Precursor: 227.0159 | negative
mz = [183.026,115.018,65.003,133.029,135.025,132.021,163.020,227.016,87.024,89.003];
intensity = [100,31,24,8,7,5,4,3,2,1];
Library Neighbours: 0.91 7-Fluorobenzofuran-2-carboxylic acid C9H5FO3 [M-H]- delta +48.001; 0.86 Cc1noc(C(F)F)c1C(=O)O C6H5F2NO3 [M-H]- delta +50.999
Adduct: [M-H]-
Formula: C10H6F2O4
Smiles: O=C(O)c1cc2ccc(OC(F)F)cc2o1
Instrument: Orbitrap ID-X
Collision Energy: NCE 15/20/60 merged
